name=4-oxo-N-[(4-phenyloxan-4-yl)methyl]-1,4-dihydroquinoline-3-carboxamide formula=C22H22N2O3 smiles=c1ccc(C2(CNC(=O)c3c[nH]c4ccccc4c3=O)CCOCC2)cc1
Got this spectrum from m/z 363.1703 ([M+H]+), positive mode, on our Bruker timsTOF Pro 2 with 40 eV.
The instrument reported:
+++ >30%: [172.040]
++ 5-30%: [91.055 129.071 157.102 171.056]
+ <5%: [116.050 131.086 144.045]
